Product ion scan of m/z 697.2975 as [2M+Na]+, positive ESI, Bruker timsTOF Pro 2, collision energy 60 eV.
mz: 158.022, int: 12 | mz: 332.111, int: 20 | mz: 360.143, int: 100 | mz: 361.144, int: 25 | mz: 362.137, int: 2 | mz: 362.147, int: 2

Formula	C18H19N5O2
Fragments	360.143 C18H19N5NaO2+, 332.111 C16H15N5NaO2+, 158.022 C7H5NNaO2+
Smiles	CCOc1nc(C)ccc1C(=O)NCc1cccnc1-n1cccn1
Name	2-ethoxy-6-methyl-N-{[2-(1H-pyrazol-1-yl)pyridin-3-yl]methyl}pyridine-3-carboxamide
